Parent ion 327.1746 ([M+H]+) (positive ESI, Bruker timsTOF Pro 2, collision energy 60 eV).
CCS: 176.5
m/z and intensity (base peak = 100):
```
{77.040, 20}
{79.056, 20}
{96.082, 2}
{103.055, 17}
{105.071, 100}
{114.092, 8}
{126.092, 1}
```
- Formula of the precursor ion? C16H27N2O3S+
- Deduce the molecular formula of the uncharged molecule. C16H26N2O3S
- SMILES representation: Cc1cccc(CS(=O)(=O)NCCCN2CCC(O)CC2)c1
- Common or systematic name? N-[3-(4-hydroxypiperidin-1-yl)propyl]-1-(3-methylphenyl)methanesulfonamide
